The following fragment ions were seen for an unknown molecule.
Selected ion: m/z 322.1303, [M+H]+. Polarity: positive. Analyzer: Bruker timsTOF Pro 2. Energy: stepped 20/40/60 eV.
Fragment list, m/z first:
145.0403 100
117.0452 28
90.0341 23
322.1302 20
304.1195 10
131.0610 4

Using [M+H]+, the arithmetic 322.1303 - 1.0073 gives 321.1230 Da for M.
Filtering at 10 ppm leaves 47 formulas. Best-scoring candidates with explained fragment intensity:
C17H15N5O2 +1.4 ppm, 100%
C14H16FN5O3 -2.2 ppm, 100%
C15H20N3O3P -3.8 ppm, 100%
C12H16ClN9 +4.1 ppm, 94%
C16H20ClN3O2 -4.3 ppm, 100%
Result: C17H15N5O2 (+1.4 ppm, RDBE 13). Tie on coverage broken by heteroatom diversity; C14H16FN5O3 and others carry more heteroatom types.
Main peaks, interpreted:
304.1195 C17H14N5O+, loss of water (H2O)
145.0403 C8H5N2O+, loss of C9H11N3O
131.0610 C8H7N2+, loss of C9H9N3O2
117.0452 C7H5N2+, loss of C10H11N3O2
Assign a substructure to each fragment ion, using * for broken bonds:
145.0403 *C(=O)c1cccc2cn[nH]c12
117.0452 *c1cccc2cn[nH]c12
It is N-[4-methyl-3-(5-methylfuran-2-yl)-1H-pyrazol-5-yl]-1H-indazole-7-carboxamide, C17H15N5O2; SMILES string Cc1ccc(-c2n[nH]c(NC(=O)c3cccc4cn[nH]c34)c2C)o1.
